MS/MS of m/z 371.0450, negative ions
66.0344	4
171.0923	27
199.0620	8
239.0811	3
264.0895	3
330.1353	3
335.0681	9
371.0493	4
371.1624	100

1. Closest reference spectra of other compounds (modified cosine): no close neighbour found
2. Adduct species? [M+Cl]-
3. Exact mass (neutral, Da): 336.0755
4. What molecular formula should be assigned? C13H15F3N2O3S
5. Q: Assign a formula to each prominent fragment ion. 335.0681 C13H14F3N2O3S-; 66.0344 C4H4N-
6. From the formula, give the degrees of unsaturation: 6
7. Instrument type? Orbitrap ID-X
8. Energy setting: NCE 20
